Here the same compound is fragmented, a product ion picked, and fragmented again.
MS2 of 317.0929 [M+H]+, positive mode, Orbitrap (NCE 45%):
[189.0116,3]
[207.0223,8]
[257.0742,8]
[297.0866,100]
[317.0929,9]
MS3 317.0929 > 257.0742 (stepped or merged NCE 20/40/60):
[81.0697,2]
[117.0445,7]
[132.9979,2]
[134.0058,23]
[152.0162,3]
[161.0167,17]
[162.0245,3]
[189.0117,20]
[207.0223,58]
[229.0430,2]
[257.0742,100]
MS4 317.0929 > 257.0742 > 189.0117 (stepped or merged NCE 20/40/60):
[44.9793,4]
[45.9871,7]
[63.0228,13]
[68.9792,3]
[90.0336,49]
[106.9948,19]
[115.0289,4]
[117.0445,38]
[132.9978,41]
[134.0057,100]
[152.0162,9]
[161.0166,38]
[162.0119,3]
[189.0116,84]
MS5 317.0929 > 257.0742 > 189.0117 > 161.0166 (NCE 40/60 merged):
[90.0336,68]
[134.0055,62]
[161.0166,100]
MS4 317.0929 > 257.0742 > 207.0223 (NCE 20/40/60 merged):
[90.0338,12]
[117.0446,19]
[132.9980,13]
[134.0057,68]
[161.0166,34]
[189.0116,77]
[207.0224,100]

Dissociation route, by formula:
C14H16F3N2OS+ -(F3H3)-> C14H13N2OS+
1. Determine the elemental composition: C14H15F3N2OS
2. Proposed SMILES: OCC1CCN(c2nc3c(C(F)(F)F)cccc3s2)CC1
